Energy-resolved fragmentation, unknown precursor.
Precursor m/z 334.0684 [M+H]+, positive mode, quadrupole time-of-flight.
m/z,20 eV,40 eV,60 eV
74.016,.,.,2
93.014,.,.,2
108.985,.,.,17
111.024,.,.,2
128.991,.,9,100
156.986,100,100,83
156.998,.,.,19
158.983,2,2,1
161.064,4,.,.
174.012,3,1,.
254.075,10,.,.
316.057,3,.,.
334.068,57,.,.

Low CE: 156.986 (C7H3ClFO+) most intense. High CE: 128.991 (C6H3ClF+) most intense.
Q: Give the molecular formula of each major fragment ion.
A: 156.986 C7H3ClFO+, 128.991 C6H3ClF+
Q: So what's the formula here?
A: C14H17ClFNO3S
Q: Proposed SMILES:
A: CS(=O)(=O)C1CCCCC1NC(=O)c1ccc(F)cc1Cl
